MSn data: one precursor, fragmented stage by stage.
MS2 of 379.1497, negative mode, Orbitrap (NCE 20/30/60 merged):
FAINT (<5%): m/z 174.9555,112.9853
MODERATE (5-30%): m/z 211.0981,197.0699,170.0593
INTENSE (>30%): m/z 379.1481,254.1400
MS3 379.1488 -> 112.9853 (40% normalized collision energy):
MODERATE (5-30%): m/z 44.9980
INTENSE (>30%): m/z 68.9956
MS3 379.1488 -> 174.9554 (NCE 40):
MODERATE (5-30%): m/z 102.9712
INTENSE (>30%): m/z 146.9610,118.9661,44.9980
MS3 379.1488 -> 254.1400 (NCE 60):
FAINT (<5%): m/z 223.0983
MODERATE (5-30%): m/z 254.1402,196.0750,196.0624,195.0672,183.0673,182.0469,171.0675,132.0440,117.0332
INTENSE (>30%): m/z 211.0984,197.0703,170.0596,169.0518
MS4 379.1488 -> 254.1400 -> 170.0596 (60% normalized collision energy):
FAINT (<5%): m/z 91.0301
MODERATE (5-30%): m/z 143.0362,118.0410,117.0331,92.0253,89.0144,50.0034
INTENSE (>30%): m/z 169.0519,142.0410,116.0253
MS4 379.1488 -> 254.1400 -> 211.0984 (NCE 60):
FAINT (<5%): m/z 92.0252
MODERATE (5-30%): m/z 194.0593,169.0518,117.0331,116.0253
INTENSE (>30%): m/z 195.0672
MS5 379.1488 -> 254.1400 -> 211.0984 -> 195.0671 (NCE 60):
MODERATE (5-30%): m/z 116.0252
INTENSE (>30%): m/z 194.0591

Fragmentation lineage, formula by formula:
C17H18F3N6O- -(C3H2F3NO)-> C14H16N5- -(C5H10N)-> C9H6N4-
C17H18F3N6O- -(C3H2F3NO)-> C14H16N5- -(C2H5N)-> C12H11N4- -(CH4)-> C11H7N4-
{"adduct": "[M-H]-", "formula": "C17H19F3N6O", "smiles": "CCC1CN(C(=O)NCC(F)(F)F)CC1c1cnc2cnc3[nH]ccc3n12", "name": "Upadacitinib"}
